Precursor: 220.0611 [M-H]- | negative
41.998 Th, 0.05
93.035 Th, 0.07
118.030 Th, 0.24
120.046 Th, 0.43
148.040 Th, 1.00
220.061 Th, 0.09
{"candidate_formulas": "C9H13F2NOS (-1.0 ppm), C11H11NO4 (-2.0 ppm), C6H11F4NO3 (+3.9 ppm), C12H12FNS (+4.2 ppm); 5 CHNOPSFCl formulas within 5 ppm", "formula": "C11H11NO4", "rdbe": "7", "smiles": "O=C(O)CCN1C(=O)COc2ccccc21", "instrument": "Orbitrap ID-X", "collision_energy": "stepped or merged NCE 15/20/60"}
